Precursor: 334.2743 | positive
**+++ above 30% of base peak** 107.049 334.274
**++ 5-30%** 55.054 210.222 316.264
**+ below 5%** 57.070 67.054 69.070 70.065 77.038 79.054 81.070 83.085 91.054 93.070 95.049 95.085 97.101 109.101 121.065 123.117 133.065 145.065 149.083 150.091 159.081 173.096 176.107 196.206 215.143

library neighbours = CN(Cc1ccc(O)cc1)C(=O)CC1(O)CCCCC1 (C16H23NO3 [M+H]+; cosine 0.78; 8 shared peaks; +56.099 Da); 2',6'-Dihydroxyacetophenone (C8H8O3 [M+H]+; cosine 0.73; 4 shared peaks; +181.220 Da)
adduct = [M+H]+
formula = C21H35NO2
precursor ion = C21H36NO2+
fragments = 316.264 C21H34NO+, 107.049 C7H7O+, 55.054 C4H7+
class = Phenethylamines
np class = Alkaloids; Peptide alkaloids
smiles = CCC(C)CC(C)C=CCCC(O)C(Cc1ccc(O)cc1)NC
name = 4-[(E)-3-Hydroxy-8,10-dimethyl-2-(methylamino)dodec-6-enyl]phenol
instrument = Orbitrap ID-X
collision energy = merged NCE 20/30/60
